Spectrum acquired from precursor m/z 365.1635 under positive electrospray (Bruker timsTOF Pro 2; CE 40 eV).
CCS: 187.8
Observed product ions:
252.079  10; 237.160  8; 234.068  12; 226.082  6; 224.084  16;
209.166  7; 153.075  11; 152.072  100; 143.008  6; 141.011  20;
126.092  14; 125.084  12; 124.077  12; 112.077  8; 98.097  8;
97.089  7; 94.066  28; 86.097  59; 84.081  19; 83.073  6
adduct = [M+H]+
neutral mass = 364.1554
precursor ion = C19H26ClN2O3+
fragments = 152.072 C8H10NO2+; 141.011 C7H6ClO+; 94.066 C6H8N+; 86.097 C5H12N+; 84.081 C5H10N+
diagnostic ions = 84.081 = tetrahydropyridinium (piperidine type)
formula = C19H25ClN2O3
rdbe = 8
groups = amide; benzene ring; piperidine; aryl chloride
smiles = c1cc(Cl)ccc1OCC(=O)N1CCC(C(=O)N2CCCCC2)CC1
